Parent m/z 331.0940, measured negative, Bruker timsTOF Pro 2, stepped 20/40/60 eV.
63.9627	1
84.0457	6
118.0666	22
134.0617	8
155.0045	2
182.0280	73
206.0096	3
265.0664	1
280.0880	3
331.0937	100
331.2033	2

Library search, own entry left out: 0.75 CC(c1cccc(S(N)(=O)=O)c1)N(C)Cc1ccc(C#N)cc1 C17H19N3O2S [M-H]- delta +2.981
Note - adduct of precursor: [M-H]-
What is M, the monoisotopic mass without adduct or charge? 332.1006
Which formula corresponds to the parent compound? C14H18F2N2O3S
Looking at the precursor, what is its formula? C14H17F2N2O3S-
Ring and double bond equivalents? 6
Groups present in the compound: lactam, sulfone, aniline nitrogen, benzene ring
Write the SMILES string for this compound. CC(CN1CCCC1=O)Nc1ccc(S(=O)(=O)C(F)F)cc1
